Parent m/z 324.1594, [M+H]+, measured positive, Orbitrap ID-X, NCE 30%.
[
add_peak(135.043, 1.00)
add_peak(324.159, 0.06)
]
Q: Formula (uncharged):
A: C20H21NO3
